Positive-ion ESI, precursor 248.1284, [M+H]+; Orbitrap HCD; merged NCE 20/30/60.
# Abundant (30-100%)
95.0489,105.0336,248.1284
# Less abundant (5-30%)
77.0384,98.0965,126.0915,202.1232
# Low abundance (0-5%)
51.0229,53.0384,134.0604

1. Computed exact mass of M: 247.1208
2. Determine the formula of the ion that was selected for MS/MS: C14H18NO3+
3. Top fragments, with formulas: 202.1232 C13H16NO+, 126.0915 C7H12NO+, 105.0336 C7H5O+, 95.0489 C6H7O+, 77.0384 C6H5+
4. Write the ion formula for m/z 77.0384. C6H5+
5. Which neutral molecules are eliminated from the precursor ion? CH2O2 (formic acid (or H2O + CO)) to 202.1232
6. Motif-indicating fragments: 105.0336 = benzoyl; 77.0384 = phenyl
7. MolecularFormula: C14H17NO3
8. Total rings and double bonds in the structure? 7
9. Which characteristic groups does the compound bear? carboxylic acid, amide, benzene ring, piperidine
10. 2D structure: CC1(C(=O)O)CCN(C(=O)c2ccccc2)CC1
